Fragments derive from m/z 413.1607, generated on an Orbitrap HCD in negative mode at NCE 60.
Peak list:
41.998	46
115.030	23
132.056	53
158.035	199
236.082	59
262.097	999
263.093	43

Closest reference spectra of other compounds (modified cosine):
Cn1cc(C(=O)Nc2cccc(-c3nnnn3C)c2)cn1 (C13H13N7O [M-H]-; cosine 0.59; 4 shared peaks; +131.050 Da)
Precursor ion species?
[M-H]-
What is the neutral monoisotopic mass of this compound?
414.1692
Composition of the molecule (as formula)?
C24H22N4O3
Label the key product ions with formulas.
262.097 C16H12N3O-, 236.082 C14H10N3O-, 158.035 C8H4N3O-
Functional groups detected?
amide, carbamate, benzene ring, pyridine
Structural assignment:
CC(NC(=O)OCc1ccccc1)c1ccc(C(=O)Nc2ccnc3[nH]ccc23)cc1
